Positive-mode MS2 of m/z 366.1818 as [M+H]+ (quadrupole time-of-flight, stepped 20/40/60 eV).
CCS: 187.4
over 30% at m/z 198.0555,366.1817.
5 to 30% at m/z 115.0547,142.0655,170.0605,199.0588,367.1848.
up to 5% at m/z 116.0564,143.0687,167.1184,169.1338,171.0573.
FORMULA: C21H23N3O3
GROUPS: amide, lactam, benzene ring, pyridine, piperidine
NAME: 2-methyl-8-(3-phenoxypyridine-2-carbonyl)-2,8-diazaspiro[4.5]decan-1-one
SMILES: CN1CCC2(CCN(C(=O)c3ncccc3Oc3ccccc3)CC2)C1=O
